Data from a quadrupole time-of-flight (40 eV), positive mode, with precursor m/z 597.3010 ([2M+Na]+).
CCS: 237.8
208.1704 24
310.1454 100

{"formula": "C14H25NO3S", "rdbe": "3", "groups": "amide; sulfone", "smiles": "C(C)(CS(C)(=O)=O)N(C(=O)CC1CCCC1)C1CC1", "name": "2-cyclopentyl-N-cyclopropyl-N-(1-methanesulfonylpropan-2-yl)acetamide"}
